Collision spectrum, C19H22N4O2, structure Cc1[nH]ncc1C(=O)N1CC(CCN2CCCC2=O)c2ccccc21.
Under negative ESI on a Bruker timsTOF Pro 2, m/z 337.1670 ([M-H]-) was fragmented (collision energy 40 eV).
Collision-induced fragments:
strong [>30%]: 84.045; 227.118; 229.136. medium [5-30%]: 109.041; 337.167. weak [<5%]: 108.034; 116.051.
